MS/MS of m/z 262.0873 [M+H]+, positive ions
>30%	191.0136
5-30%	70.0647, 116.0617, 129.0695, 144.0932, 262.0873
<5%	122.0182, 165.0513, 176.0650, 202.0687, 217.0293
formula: C12H14F3NS
rdbe: 5
smiles: FC(F)(F)Sc1ccc(C2CCCNC2)cc1
instrument: Orbitrap ID-X
collision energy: 45% (normalized)
